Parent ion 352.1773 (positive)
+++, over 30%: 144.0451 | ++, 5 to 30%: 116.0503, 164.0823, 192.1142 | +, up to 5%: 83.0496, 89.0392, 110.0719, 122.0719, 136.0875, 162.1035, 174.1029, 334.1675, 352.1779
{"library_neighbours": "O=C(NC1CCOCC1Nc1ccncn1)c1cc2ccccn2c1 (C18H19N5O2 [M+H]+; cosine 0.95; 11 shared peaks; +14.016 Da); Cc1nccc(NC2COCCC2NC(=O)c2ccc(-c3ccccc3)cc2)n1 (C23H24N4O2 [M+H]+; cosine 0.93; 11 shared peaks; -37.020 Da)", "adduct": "[M+H]+", "formula": "C19H21N5O2", "fragments": "192.1142 C10H14N3O+; 164.0823 C8H10N3O+; 144.0451 C9H6NO+; 116.0503 C8H6N+; 110.0719 C5H8N3+", "smiles": "N(c1ccnc(C)n1)C1COCCC1NC(=O)c1cc2ccccn2c1", "instrument": "Bruker timsTOF Pro 2", "collision_energy": "40 eV", "ccs": "192.2"}
